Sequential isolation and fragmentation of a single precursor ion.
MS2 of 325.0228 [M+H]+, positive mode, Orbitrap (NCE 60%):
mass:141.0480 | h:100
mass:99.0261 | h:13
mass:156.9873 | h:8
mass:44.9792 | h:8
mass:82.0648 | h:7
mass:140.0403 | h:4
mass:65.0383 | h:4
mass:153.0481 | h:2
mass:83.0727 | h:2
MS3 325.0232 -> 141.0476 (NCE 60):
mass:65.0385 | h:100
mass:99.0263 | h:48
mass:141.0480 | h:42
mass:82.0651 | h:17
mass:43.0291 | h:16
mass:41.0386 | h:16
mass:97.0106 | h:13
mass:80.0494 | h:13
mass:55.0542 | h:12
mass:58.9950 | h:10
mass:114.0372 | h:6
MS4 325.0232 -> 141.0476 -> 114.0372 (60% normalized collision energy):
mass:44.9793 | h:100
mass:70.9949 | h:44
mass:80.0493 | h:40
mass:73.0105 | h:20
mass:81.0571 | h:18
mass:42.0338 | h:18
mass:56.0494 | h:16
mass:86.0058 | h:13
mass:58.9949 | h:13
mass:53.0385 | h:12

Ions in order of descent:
C14H14ClN2OS2+ -(C8H5ClOS)-> C6H9N2S+ -(CHN)-> C5H8NS+
Anyone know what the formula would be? C14H13ClN2OS2. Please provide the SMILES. O=C(CSc1ccc(Cl)cc1)Nc1nc2c(s1)CCC2.
